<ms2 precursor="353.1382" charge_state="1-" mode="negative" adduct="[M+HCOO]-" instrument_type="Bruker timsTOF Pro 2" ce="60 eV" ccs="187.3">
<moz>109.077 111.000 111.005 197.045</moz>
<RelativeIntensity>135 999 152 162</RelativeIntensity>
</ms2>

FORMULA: C15H21ClN4O
RDBE: 7
SMILES: CC(NC(N)=NCCNC(=O)c1ccc(Cl)cc1)C1CC1
